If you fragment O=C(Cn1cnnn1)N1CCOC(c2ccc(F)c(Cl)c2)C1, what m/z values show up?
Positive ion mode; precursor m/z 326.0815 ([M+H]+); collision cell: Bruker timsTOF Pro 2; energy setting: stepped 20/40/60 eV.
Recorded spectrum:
strong (>30%): 228.059 [C11H12ClFNO+] 270.081 148.056 [C9H7FN+] 298.076 216.052 214.043 [C10H10ClFNO+] 143.006 [C7H5ClF+] 198.048 [C10H10ClFN+]
